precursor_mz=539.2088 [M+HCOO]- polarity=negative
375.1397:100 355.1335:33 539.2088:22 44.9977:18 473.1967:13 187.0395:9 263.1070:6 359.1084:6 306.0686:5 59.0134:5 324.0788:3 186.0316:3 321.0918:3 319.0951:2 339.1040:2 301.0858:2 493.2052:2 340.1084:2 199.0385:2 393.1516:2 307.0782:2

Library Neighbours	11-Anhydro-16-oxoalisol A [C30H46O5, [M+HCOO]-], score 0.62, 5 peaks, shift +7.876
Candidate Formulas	C17H32ClFN10O2S (+0.6 ppm), C26H32F2O7 (-2.0 ppm), C24H41Cl2O4P (-2.7 ppm), C19H37F2O10P (+2.7 ppm); 148 CHNOPSFCl formulas within 5 ppm
Formula	C26H32F2O7
Class	Pregnane steroids
Smiles	CC(=O)OCC(=O)C12OC(C)(C)OC1CC1C3CC(F)C4=CC(=O)C=CC4(C)C3(F)C(O)CC12C
Name	fluocinonide
Instrument	Orbitrap ID-X
Collision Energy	NCE 20/30/60 merged
